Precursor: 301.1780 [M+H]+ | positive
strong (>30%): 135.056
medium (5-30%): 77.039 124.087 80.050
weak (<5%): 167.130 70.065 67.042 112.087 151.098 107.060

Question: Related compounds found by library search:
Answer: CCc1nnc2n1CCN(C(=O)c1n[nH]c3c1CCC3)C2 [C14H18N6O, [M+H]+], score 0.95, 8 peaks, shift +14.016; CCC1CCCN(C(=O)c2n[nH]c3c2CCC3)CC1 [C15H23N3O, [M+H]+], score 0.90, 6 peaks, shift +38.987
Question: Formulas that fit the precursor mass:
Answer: C15H20N6O (+2.9 ppm), C19H24O3 (-6.1 ppm), C10H26FN4O3P (-6.4 ppm), C12H26F2N2O2S (+8.1 ppm), C12H24N6OS (-8.4 ppm); 22 CHNOPSFCl formulas within 10 ppm
Question: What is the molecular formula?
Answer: C15H20N6O
Question: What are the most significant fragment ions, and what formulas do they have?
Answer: 167.130 C8H15N4+; 135.056 C7H7N2O+; 124.087 C6H10N3+
Question: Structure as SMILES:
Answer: CC(C)c1nnc2n1CCN(C(=O)c1n[nH]c3c1CCC3)C2
Question: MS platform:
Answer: Bruker timsTOF Pro 2
Question: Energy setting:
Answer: 60 eV
Question: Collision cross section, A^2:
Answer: 175.8
